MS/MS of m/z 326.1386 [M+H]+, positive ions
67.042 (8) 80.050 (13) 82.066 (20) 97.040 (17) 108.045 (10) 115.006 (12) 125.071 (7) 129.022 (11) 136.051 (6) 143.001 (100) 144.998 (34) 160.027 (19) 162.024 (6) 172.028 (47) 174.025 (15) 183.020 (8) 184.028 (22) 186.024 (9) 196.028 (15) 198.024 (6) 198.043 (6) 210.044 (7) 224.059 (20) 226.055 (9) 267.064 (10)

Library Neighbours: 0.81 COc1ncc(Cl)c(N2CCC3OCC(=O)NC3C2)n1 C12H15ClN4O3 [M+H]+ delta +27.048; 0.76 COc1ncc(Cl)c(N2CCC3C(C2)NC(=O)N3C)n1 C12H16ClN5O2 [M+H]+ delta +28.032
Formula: C14H20ClN5O2
Groups: methoxy; urea; piperidine; pyrimidine; aryl chloride
Smiles: COc1ncc(Cl)c(N2CCC3C(C2)NC(=O)N3C(C)C)n1
Name: (3aR,7aS)-5-(5-chloro-2-methoxypyrimidin-4-yl)-1-(propan-2-yl)-octahydro-1H-imidazo[4,5-c]pyridin-2-one
Instrument: Bruker timsTOF Pro 2
Collision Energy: 60 eV
Ccs: 166.8
